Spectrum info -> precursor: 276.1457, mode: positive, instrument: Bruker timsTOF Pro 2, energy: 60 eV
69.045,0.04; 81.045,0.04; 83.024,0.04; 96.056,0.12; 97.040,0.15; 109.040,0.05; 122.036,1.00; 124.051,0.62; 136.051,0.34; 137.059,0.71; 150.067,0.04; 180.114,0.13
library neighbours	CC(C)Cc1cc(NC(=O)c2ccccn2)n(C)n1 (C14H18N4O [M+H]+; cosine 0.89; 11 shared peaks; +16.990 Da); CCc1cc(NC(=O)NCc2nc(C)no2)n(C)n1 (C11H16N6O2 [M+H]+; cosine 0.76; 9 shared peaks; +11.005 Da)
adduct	[M+H]+
candidate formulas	C13H17N5O2 (+0.7 ppm), C8H20F3N5S (-2.6 ppm), C10H18FN5O3 (-3.4 ppm), C11H22N3O3P (-5.3 ppm); 12 CHNOPSFCl formulas within 10 ppm
formula	C13H17N5O2
smiles	CC(C)Cc1cc(NC(=O)c2ccc(=O)[nH]n2)n(C)n1
